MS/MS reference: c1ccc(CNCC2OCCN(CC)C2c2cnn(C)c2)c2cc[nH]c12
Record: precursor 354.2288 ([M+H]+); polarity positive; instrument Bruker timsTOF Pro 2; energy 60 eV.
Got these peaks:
77.0397,5 (C6H5+) / 103.0550,6 / 125.0717,7 (C6H9N2O+) / 128.0505,2 (C9H6N+) / 130.0659,100 (C9H8N+)
Collision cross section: 182.5
